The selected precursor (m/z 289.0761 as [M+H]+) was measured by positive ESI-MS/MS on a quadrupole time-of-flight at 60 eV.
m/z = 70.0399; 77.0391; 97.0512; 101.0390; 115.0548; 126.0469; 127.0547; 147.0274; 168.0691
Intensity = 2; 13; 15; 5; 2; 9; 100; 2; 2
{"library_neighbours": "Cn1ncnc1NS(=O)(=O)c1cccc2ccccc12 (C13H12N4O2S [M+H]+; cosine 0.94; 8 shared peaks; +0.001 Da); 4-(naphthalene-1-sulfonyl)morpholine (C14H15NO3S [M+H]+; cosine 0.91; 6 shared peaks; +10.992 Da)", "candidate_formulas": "C13H12N4O2S (+2.5 ppm), C10H18F2O3S2 (+7.9 ppm), C10H22ClO3PS (-9.6 ppm); 47 CHNOPSFCl formulas within 10 ppm", "formula": "C13H12N4O2S", "fragments": "127.0547 C10H7+, 126.0469 C10H6+, 97.0512 C3H5N4+, 77.0391 C6H5+", "diagnostic_ions": "77.0391 = phenyl", "smiles": "c1cc(S(=O)(=O)Nc2ncnn2C)cc2ccccc12"}
